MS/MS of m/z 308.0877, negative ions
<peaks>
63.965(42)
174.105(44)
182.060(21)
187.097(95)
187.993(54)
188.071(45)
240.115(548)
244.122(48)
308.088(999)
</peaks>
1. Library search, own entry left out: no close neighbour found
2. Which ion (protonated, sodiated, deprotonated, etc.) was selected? [M-H]-
3. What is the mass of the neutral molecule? 309.0947
4. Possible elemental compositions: C14H16FN3O2S (+0.8 ppm), C9H19F3NO5P (-1.0 ppm), C11H14F3N3O4 (+4.3 ppm), C17H15N3OS (+4.5 ppm); 46 CHNOPSFCl formulas within 10 ppm
5. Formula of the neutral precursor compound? C14H16FN3O2S
6. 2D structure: CN(C)c1ncccc1NS(=O)(=O)Cc1ccccc1F
7. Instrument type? Bruker timsTOF Pro 2
8. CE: stepped 20/40/60 eV
9. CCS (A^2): 165.6
